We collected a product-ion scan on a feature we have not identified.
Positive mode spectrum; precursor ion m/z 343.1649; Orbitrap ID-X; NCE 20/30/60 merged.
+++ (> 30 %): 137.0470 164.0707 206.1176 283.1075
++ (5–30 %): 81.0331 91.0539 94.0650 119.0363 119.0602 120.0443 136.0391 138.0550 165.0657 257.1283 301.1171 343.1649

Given [M+H]+, one obtains M = 343.1649 - 1.0073 = 342.1576 Da.
Entry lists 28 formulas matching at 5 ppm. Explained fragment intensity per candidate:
C19H22N2O4 -1.0 ppm, 100%
C14H23ClN6O2 +1.5 ppm, 100%
C13H23N6O3P +2.0 ppm, 100%
C12H19FN8O3 +3.5 ppm, 100%
Tied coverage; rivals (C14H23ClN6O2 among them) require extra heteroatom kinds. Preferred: C19H22N2O4, -1.0 ppm, RDBE 10.
Annotated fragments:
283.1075 C16H15N2O3+, loss of C3H8O
206.1176 C12H16NO2+, loss of C7H7NO2
165.0657 C8H9N2O2+, loss of C11H14O2
164.0707 C9H10NO2+, loss of C10H13NO2
138.0550 C7H8NO2+, loss of C12H15NO2
137.0470 C7H7NO2+, loss of C12H16NO2
120.0443 C7H6NO+, loss of C12H17NO3
119.0363 C7H5NO+, loss of C12H18NO3
94.0650 C6H8N+, loss of C13H15NO4
Fragment-to-structure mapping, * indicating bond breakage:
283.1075 *c1ccc(C=NNc2ccccc2C(=O)O)cc1OCC
206.1176 *N=Cc1ccc(OC(C)C)c(OCC)c1
165.0657 *C=NNc1ccccc1C(=O)O
164.0707 *N=Cc1ccc(O*)c(OCC)c1
Answer: C19H22N2O4, CCOc1cc(C=NNc2ccccc2C(=O)O)ccc1OC(C)C
